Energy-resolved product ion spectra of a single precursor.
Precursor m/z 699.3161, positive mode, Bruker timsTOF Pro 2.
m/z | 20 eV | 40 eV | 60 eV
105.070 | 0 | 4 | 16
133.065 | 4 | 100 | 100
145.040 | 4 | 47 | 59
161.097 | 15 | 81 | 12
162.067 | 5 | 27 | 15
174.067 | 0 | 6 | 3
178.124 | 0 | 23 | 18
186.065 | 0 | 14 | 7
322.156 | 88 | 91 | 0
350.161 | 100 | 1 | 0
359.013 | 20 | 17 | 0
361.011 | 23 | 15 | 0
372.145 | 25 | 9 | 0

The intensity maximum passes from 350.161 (C19H20N5O2+) at low energy to 133.065 (C9H9O+) at high energy.
Q: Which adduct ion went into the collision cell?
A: [2M+H]+
Q: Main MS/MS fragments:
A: 350.161 C19H20N5O2+, 178.124 C11H16NO+, 161.097 C11H13O+, 133.065 C9H9O+, 105.070 C8H9+
Q: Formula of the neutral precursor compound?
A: C19H19N5O2
Q: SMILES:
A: C1c2cc(OCC)ccc2CCN1C(=O)c1ccccc1-n1cnnn1
